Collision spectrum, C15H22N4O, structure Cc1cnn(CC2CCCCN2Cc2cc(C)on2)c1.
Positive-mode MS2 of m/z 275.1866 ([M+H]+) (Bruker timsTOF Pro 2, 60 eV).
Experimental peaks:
mz  Abundance
68.051  7
77.040  20
79.056  32
80.051  29
81.071  33
82.067  82
94.066  27
95.061  7
95.074  17
96.046  24
96.082  73
108.081  10
110.098  100
122.097  10
135.092  8
139.087  15
CCS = 165.2
